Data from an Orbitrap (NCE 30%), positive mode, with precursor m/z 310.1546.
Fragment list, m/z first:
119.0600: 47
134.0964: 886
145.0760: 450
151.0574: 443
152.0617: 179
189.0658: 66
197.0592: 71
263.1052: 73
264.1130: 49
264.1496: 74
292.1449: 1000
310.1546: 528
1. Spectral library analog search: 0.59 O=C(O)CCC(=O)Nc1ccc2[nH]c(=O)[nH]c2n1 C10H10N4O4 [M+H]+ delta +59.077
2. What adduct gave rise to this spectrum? [M+H]+
3. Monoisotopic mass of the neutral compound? 309.1477
4. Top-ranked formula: C18H19N3O2
5. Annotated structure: CCN(C(=O)Cn1c(CO)nc2ccccc21)c1ccccc1
